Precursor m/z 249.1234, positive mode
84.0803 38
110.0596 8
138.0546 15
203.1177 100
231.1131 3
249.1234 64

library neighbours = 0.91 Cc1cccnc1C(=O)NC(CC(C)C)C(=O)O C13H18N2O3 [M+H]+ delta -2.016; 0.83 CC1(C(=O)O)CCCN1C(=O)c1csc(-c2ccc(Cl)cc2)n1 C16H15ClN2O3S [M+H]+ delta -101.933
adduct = [M+H]+
neutral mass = 248.1161
formula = C13H16N2O3
precursor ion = C13H17N2O3+
fragments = 203.1177 C12H15N2O+; 138.0546 C7H8NO2+; 110.0596 C6H8NO+; 84.0803 C5H10N+
neutral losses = CH2O2 (formic acid (or H2O + CO)) to 203.1177
smiles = Cc1cccc(C(=O)N2CCCCC2C(=O)O)n1
instrument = Orbitrap ID-X
collision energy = NCE 20%
